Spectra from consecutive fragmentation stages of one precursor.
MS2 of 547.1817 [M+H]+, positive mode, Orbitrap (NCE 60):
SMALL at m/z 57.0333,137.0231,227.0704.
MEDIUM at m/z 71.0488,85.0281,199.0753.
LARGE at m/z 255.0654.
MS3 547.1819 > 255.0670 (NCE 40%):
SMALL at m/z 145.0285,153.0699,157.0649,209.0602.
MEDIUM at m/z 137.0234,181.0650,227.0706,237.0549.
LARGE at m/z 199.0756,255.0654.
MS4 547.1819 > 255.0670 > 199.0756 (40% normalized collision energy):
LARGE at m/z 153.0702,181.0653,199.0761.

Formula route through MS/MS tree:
C27H31O12+ -(C12H20O8)-> C15H11O4+ -(C2O2)-> C13H11O2+
Neutral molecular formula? C27H30O12. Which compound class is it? Isoflavonoid O-glycosides. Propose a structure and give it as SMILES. C1(O)C(O)C(C)OC(Oc2ccc3c(=O)c(-c4ccc(OC5OC(C)C(O)C(O)C5O)cc4)coc3c2)C1O. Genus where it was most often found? Streptomyces.
